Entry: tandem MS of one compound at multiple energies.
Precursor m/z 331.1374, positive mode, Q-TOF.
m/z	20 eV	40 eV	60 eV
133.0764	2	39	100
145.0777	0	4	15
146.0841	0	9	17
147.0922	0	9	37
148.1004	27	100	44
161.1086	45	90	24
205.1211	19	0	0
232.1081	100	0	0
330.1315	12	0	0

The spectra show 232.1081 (C12H14N3O2+) as the strongest signal at low energy, with 133.0764 (C8H9N2+) taking its place at high energy.
- Precursor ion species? [M+H]+
- Which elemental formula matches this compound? C14H17F3N4O2
- Suggested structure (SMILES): CN1CCN(CC(=O)NC(=O)NCC(F)(F)F)c2ccccc21
